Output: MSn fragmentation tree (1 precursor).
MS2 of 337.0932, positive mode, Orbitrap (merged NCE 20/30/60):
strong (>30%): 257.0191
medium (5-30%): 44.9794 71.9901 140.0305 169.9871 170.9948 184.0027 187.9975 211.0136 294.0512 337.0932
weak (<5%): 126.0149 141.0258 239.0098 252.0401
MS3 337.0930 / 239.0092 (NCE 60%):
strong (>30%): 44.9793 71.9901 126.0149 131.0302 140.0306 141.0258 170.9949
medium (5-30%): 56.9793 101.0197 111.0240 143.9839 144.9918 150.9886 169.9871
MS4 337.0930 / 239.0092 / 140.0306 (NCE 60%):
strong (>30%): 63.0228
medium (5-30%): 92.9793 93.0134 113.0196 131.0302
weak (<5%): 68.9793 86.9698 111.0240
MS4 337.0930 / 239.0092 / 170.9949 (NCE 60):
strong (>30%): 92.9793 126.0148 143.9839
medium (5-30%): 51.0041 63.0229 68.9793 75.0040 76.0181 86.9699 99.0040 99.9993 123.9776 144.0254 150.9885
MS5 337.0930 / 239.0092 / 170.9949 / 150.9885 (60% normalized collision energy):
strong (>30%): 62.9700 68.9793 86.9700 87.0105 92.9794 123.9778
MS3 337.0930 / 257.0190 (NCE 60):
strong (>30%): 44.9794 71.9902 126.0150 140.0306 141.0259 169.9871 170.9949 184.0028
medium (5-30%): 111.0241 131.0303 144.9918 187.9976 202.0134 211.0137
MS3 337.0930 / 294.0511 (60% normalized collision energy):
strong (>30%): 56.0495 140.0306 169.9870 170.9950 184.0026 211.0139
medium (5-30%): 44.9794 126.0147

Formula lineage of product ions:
C15H15F2N4OS+, minus C5H10N2 gives C10H5F2N2OS+
C15H15F2N4OS+, minus C2H5N gives C13H10F2N3OS+
1. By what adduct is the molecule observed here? [M+H]+
2. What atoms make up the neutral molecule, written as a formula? C15H14F2N4OS
3. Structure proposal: CC(C#N)CN(C)C(=O)c1csc(Nc2cc(F)cc(F)c2)n1
